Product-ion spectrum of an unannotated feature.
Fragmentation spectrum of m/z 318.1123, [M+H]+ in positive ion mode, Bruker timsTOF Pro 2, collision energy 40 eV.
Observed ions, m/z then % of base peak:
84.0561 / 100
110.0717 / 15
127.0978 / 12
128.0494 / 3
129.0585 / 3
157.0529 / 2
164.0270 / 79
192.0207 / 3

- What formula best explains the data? C15H16ClN5O
- What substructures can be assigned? amide, benzene ring, indole, aryl chloride
- Propose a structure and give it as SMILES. CC(NC(=O)Cc1c[nH]c2cc(Cl)ccc12)c1nncn1C
